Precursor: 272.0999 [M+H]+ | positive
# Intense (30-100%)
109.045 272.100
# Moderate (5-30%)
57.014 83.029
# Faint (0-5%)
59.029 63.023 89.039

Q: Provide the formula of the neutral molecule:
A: C15H11F2N3
Q: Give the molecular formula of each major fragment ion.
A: 109.045 C7H6F+
Q: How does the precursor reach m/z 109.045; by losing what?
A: C8H6FN3
Q: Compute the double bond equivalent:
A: 11
Q: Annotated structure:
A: Fc1ccc(CNc2ncnc3ccc(F)cc23)cc1
Q: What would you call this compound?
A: Spautin-1
Q: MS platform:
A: Orbitrap ID-X, MSn scans merged into one pseudo-MS2
Q: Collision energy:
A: merged NCE 20/40/45/60
